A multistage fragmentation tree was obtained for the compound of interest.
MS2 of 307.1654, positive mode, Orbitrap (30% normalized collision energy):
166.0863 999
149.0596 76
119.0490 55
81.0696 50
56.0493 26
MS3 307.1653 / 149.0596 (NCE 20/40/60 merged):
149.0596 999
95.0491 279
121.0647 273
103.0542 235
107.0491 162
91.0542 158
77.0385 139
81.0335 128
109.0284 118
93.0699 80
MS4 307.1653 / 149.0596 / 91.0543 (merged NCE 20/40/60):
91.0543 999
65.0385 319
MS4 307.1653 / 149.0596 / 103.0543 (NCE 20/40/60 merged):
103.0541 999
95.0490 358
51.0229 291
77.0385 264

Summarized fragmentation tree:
C16H23N2O4+, minus C7H14N2O2 gives C9H9O2+, minus C2H2O2 gives C7H7+
C16H23N2O4+, minus C7H14N2O2 gives C9H9O2+, minus CH2O2 gives C8H7+
Which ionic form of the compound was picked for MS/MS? [M+H]+. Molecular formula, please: C16H22N2O4. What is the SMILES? O=C(NCC1COc2ccccc2O1)NC1CCC(O)CC1.
